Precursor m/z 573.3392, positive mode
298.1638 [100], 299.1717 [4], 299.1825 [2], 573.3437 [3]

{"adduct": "[2M+Na]+", "formula": "C14H21N5O", "fragments": "298.1638 C14H21N5NaO+", "instrument": "Bruker timsTOF Pro 2", "collision_energy": "20 eV", "ccs": "272.6"}
